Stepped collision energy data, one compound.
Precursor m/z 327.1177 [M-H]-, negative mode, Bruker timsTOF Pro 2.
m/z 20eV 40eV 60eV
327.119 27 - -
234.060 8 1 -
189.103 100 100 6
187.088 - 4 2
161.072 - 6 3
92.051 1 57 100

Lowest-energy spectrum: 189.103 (C11H13N2O-) on top. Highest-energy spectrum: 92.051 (C6H6N-) on top.
- Anyone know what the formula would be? C18H20N2O2S
- Putative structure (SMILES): O=C(Nc1ccccc1)C1CCCN1C(=O)CCc1cccs1
